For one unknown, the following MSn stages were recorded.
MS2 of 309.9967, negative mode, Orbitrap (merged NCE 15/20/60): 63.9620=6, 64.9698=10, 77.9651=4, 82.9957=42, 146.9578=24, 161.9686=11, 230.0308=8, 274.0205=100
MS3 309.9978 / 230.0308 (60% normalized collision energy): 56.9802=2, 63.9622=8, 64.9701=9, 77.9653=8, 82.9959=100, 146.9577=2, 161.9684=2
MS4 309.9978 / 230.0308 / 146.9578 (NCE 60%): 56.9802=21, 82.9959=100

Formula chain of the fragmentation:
C10H13ClNO4S2-, minus CHClO2 gives C9H12NO2S2-, minus C5H9N gives C4H3O2S2-
Q: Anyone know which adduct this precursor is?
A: [M+Cl]-
Q: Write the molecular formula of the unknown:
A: C10H13NO4S2
Q: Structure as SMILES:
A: O=C(O)C1CCN(S(=O)(=O)c2cccs2)CC1
